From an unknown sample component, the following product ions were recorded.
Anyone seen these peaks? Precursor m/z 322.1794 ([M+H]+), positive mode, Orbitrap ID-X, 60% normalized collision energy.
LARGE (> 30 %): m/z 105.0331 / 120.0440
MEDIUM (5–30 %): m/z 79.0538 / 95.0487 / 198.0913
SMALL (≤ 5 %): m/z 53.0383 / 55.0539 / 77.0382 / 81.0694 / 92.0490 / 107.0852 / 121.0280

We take [M+H]+, so the intact neutral weighs 322.1794 - 1.0073 = 321.1721 Da.
13 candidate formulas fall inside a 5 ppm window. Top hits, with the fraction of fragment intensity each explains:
C11H21F2N7O2 -1.1 ppm, 23%
C21H23NO2 -2.4 ppm, 100%
C14H20FN7O +2.5 ppm, 99%
Preferred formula C21H23NO2 -- -2.4 ppm, RDBE 11, strongest fragment support.
Taking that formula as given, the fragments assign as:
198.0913 C13H12NO+, loss of C8H12O
120.0440 C7H6NO+, loss of C14H18O
105.0331 C7H5O+, loss of C14H19NO; benzoyl
95.0487 C6H7O+, loss of C15H17NO
79.0538 C6H7+, loss of C15H17NO2
Substructure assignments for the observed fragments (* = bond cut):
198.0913 *Nc1ccc(C(=O)c2ccccc2)cc1
105.0331 *C(=O)c1ccccc1
79.0538 *c1ccccc1
These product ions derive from O=C(CCC1CCCC1)Nc1ccc(C(=O)c2ccccc2)cc1, molecular formula C21H23NO2.
